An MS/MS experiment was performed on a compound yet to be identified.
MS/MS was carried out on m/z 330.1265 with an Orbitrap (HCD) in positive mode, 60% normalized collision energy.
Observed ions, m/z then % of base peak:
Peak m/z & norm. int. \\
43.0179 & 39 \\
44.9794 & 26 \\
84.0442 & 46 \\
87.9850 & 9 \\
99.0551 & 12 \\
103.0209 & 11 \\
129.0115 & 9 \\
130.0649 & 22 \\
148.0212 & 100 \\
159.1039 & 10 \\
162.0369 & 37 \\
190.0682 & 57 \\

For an [M+H]+ ion, the uncharged species has mass 330.1265 - 1.0073 = 329.1192 Da.
Even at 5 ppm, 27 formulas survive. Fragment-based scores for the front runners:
C17H19N3O2S -1.7 ppm, 100%
C10H16FN9OS +2.9 ppm, 100%
C8H18F2N7O3P +4.7 ppm, 86%
Result: C17H19N3O2S (-1.7 ppm, RDBE 10). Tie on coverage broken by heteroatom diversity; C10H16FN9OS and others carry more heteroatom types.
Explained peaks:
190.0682 C11H12NS+, loss of C6H8N2O2
162.0369 C9H8NS+, loss of C8H12N2O2
148.0212 C8H6NS+, loss of C9H14N2O2
130.0649 C9H8N+, loss of C8H12N2O2S
84.0442 C4H6NO+, loss of C13H14N2OS
44.9794 CHS+, loss of C16H19N3O2
43.0179 C2H3O+, loss of C15H17N3OS
Which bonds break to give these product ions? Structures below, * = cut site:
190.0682 *Sc1cn(CCC)c2ccccc12
148.0212 *Sc1cn(*)c2ccccc12
130.0649 *Cn1cc(*)c2ccccc21
84.0442 *c1cc(C)on1
Assigned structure CCCn1cc(SCC(=O)Nc2cc(C)on2)c2ccccc21; molecular formula C17H19N3O2S.
